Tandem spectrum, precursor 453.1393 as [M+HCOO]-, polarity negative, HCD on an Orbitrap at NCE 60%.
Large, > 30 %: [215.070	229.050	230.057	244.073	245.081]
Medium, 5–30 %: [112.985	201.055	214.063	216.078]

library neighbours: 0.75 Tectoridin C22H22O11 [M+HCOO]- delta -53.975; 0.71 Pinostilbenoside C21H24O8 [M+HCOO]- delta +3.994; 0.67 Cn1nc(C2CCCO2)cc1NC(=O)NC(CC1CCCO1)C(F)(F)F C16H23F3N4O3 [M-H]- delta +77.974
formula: C20H24O9
precursor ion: C21H25O11-
fragments: 245.081 C14H13O4-; 244.073 C14H12O4-; 230.057 C13H10O4-; 229.050 C13H9O4-; 216.078 C13H12O3-; 215.070 C13H11O3-; 214.063 C13H10O3-; 201.055 C12H9O3-
class: Organic oxygen compounds > Organooxygen compounds
np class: Polyketides; Naphthalenes; Naphthalenes and derivatives
name: Tinnevellin glucoside
smiles: c12c(OC)cc(OC3OC(CO)C(O)C(O)C3O)cc1cc(C)c(C(C)=O)c2O
reported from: Senna alexandrina
